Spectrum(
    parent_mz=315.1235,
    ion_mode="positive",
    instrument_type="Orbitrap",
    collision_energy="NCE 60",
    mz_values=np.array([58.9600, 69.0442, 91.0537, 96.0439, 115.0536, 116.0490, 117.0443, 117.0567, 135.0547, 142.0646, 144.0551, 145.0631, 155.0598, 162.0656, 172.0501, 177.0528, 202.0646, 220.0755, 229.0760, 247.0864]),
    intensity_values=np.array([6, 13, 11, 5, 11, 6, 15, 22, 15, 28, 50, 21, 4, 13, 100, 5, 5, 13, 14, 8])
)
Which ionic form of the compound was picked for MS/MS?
[M+H]+
What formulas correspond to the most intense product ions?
247.0864 C16H11N2O+; 229.0760 C16H9N2+; 172.0501 C9H6N3O+; 145.0631 C8H7N3+; 144.0551 C8H6N3+; 142.0646 C10H8N+; 69.0442 C3H5N2+
Neutral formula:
C19H14N4O
Candidate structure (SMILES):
c1ccnn1-c1ccc(C(=O)Nc2ccc3ccccc3c2)cn1
